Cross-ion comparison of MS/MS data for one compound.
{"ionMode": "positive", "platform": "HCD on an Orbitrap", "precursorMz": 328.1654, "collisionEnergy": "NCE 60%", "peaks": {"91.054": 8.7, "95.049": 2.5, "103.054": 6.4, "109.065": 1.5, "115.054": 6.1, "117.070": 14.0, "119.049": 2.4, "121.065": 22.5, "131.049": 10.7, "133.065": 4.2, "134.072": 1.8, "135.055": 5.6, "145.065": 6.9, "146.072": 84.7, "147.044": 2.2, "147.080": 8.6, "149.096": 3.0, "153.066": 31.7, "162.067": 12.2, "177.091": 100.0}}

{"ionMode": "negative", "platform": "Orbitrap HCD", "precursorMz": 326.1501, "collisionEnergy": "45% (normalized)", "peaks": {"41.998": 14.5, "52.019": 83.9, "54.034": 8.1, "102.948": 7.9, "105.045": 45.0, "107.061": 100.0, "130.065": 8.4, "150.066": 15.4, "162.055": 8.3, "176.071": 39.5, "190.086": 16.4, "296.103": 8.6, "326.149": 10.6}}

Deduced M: 327.1581 from 328.1654 as [M+H]+, 327.1574 from 326.1501 as [M-H]-.
Question: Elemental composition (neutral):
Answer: C18H21N3O3
Question: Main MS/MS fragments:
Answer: from the [M+H]+ precursor, 177.091 C11H13O2+; 131.049 C9H7O+; 121.065 C8H9O+; 117.070 C9H9+; 91.054 C7H7+
Question: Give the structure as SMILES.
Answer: COc1cc2c(cc1OC)C(NC(=O)c1n[nH]c3c1CCC3)CC2
